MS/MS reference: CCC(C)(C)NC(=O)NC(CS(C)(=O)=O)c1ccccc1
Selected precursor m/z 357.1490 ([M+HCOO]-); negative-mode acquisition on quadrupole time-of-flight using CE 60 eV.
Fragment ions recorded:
63.9628 61
77.9781 22
78.9871 100
93.0022 31
185.0468 3
Collision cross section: 183.6
